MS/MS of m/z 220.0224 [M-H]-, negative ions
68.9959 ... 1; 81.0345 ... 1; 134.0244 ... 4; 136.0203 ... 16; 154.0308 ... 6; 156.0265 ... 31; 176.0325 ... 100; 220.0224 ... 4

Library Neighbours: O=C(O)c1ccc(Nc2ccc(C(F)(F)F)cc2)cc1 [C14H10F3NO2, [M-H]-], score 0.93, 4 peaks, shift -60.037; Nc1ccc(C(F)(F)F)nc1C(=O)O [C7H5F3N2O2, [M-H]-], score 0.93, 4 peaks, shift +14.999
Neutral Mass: 221.0300
Formula: C8H6F3NO3
Precursor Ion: C8H5F3NO3-
Neutral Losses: CO2 (carbon dioxide) to 176.0325
Smiles: O=C(O)c1cccn(CC(F)(F)F)c1=O
Instrument: Orbitrap ID-X
Collision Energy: NCE 15%
